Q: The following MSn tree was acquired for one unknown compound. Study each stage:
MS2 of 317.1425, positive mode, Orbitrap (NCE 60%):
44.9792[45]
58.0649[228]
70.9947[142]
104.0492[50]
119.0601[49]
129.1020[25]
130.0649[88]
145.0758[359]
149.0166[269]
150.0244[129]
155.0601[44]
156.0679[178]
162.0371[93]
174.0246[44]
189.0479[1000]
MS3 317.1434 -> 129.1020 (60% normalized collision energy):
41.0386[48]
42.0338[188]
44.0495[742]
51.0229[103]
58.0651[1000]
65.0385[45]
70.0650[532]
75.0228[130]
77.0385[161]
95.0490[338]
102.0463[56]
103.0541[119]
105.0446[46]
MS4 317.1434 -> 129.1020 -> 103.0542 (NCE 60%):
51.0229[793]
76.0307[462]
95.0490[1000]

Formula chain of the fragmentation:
C16H21N4OS+ -(C10H8N2S)-> C6H13N2O+
adduct	[M+H]+
formula	C16H20N4OS
smiles	C1(N(C)Cc2csc(Nc3ccccc3)n2)CCN(C)C1=O
